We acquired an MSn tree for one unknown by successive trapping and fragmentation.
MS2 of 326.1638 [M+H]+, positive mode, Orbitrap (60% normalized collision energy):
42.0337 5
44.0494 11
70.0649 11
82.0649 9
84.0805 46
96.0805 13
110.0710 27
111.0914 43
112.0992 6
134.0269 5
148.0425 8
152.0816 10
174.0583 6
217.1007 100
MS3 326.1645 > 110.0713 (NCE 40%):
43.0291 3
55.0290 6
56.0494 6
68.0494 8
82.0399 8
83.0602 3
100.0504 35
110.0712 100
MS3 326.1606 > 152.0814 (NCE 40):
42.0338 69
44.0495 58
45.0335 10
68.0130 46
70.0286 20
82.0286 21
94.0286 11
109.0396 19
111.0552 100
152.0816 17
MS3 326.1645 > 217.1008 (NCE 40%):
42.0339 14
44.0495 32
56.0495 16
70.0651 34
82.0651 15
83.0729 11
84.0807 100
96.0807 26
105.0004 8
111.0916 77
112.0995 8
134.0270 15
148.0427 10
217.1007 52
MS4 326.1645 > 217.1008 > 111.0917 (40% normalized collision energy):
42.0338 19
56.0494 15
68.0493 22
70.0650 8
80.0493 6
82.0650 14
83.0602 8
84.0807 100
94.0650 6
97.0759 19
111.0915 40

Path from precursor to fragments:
C14H24N5O2S+ -(C9H16N2O2S)-> C5H8N3+
C14H24N5O2S+ -(C5H7N3)-> C9H17N2O2S+ -(C3H6O2S)-> C6H11N2+
Question: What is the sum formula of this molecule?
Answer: C14H23N5O2S
Question: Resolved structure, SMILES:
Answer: O=S(=O)(NC1CCCN(Cc2nnc3n2CCC3)C1)C1CC1
